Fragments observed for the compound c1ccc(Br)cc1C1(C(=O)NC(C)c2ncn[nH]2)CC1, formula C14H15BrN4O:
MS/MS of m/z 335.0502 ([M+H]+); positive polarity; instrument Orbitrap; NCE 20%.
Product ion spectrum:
96.0556;49.1 (C4H6N3+) / 114.0663;4.1 / 115.0544;5.7 (C9H7+) / 116.0621;100.0 (C9H8+) /
194.9807;29.4 (C9H8Br+) / 222.9758;58.4 (C10H8BrO+) / 240.0024;5.5 (C10H11BrNO+) / 335.0507;33.3 (C14H16BrN4O+)
